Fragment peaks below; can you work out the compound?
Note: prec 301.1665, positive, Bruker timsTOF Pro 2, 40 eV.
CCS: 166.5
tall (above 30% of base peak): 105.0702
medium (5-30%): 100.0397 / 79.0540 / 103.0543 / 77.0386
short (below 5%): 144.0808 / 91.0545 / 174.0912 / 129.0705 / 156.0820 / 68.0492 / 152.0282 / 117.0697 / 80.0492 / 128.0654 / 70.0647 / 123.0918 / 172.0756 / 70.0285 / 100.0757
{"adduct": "[M+H]+", "formula": "C16H20N4O2", "smiles": "COC1CCN(C(=O)c2cn(CCc3ccccc3)nn2)C1"}
